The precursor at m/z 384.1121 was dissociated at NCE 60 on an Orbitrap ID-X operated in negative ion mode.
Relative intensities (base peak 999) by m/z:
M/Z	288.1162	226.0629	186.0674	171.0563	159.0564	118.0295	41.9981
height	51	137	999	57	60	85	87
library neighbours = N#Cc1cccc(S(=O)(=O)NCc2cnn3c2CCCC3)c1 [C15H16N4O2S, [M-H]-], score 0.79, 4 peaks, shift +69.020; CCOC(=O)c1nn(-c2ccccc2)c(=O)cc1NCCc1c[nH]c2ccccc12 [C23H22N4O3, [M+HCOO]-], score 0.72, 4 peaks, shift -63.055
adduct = [M+Cl]-
candidate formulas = C20H19N3O3 (+0.2 ppm), C18H21F2N3S (+0.8 ppm), C17H23ClF3NO (+1.9 ppm), C10H25F2N5O2S2 (+2.7 ppm), C9H22ClF2N7O3 (-3.9 ppm); 29 CHNOPSFCl formulas within 5 ppm
formula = C20H19N3O3
smiles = C(Cc1ccccc1OC)C(=O)Nc1cnc(-c2cccc(O)c2)nc1
